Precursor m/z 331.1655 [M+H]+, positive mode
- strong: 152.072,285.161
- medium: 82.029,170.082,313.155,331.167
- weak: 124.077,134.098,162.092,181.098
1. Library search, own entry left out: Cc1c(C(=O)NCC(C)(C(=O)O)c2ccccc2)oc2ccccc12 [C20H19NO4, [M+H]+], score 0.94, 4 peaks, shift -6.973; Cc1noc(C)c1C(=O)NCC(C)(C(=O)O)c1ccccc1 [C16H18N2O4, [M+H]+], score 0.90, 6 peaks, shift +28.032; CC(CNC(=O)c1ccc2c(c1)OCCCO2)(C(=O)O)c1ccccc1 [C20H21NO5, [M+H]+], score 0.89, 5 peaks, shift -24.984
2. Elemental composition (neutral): C18H22N2O4
3. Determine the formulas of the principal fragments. 313.155 C18H21N2O3+; 285.161 C17H21N2O2+; 152.072 C8H10NO2+
4. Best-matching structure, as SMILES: c1(C)noc(C(C)C)c1C(=O)NCC(C)(C(=O)O)c1ccccc1
5. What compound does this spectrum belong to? 2-methyl-3-{[3-methyl-5-(propan-2-yl)-1,2-oxazol-4-yl]formamido}-2-phenylpropanoic acid
6. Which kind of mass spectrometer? Bruker timsTOF Pro 2
7. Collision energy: 20/40/60 eV combined
8. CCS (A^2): 175.9
